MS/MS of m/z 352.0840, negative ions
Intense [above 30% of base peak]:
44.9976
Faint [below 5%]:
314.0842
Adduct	[M+HCOO]-
Formula	C11H10F5N5
Groups	piperidine, trifluoromethyl
Smiles	FC1(F)CCN(c2ccc3nnc(C(F)(F)F)n3n2)CC1
Instrument	Orbitrap ID-X
Collision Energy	NCE 20
